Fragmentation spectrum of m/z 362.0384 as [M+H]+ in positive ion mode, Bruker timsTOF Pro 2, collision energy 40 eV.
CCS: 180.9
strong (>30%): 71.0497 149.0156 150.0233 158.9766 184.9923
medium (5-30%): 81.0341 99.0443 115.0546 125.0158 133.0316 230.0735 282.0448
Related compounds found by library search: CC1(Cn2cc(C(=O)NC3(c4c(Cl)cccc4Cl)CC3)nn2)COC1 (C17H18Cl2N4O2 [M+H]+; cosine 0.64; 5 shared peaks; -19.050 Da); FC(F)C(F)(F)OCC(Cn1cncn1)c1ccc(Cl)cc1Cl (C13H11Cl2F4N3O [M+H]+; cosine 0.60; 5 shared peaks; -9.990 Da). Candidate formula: C15H17Cl2NO3S. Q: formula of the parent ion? C15H18Cl2NO3S+. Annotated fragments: 230.0735 C14H13ClN+; 184.9923 C9H7Cl2+; 158.9766 C7H5Cl2+; 150.0233 C4H8NO3S+; 149.0156 C9H6Cl+; 125.0158 C7H6Cl+; 115.0546 C9H7+; 81.0341 C5H5O+. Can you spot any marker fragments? 125.0158 = chlorobenzyl. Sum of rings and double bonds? 7. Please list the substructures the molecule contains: amide, sulfone, benzene ring, aryl chloride. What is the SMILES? CS(=O)(=O)C1(C(=O)NC2CC2c2ccc(Cl)cc2Cl)CCC1. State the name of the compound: N-[(1R,2S)-2-(2,4-dichlorophenyl)cyclopropyl]-1-methanesulfonylcyclobutane-1-carboxamide.
